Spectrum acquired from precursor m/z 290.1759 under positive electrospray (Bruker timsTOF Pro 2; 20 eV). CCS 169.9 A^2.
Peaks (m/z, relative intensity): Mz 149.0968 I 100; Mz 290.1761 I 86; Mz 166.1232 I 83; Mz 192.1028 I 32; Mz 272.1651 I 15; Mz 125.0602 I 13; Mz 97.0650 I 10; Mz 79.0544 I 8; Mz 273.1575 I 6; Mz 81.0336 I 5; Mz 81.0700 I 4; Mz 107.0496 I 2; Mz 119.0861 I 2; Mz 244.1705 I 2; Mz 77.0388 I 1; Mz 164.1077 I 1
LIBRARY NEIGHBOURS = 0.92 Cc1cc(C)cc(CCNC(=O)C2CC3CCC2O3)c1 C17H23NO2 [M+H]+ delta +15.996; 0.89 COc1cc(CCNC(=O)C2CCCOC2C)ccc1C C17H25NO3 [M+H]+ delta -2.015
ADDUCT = [M+H]+
CANDIDATE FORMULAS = C17H23NO3 (+2.9 ppm), C15H25F2NS (+3.6 ppm), C10H20FN7O2 (+8.2 ppm), C14H27NO3S (-8.8 ppm); 12 CHNOPSFCl formulas within 10 ppm
FORMULA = C17H23NO3
SMILES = Cc1ccc(CCNC(=O)C2CC3CCC2O3)cc1OC
